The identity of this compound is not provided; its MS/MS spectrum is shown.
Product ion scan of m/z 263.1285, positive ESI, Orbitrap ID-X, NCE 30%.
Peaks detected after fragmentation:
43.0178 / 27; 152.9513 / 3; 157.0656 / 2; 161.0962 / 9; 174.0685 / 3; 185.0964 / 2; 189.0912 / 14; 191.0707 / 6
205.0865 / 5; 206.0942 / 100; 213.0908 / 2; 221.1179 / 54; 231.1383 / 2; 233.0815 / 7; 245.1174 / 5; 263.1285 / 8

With [M+H]+ as the ion type, we get M = 263.1285 - 1.0073 = 262.1212.
Of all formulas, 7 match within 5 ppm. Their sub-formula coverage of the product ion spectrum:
C8H18N6O2S +0.1 ppm, 40%
C12H19FO5 -1.6 ppm, 11%
C16H14N4 -2.4 ppm, 0%
C15H18O4 +2.7 ppm, 98%
C13H20F2OS +3.6 ppm, 85%
The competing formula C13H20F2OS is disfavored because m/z 189.0912, explained by C15H18O4 as C12H13O2+, is not a subformula ion of it.
Result: C15H18O4 explains the most MS/MS signal at +2.7 ppm, RDBE 7.
Annotated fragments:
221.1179 C13H17O3+, loss of C2H2O
206.0942 C12H14O3+, loss of C3H5O
189.0912 C12H13O2+, loss of C3H6O2 (methyl acetate or propionic acid)
161.0962 C11H13O+, loss of C4H6O3
43.0178 C2H3O+, loss of C13H16O3
Structural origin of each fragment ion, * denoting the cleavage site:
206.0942 *OC1CC(C)C2=CC(=O)C(O)C2(C)CC1*
Pathway, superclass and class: Terpenoids > Sesquiterpenoids
Pretty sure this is 1-Dehydroperuvinine, C15H18O4, SMILES C=C1C(=O)OC2CC(C)C3=CC(=O)C(O)C3(C)CC12.
